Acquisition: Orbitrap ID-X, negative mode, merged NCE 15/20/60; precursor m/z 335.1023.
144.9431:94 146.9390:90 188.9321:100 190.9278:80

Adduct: [M+Cl]-
Neutral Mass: 300.1335
Candidate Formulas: C14H16N6O2 (-1.9 ppm), C11H25FN2O2S2 (-4.2 ppm), C7H21FN8S2 (+4.8 ppm), C22H17F (+4.9 ppm); 18 CHNOPSFCl formulas within 5 ppm
Formula: C14H16N6O2
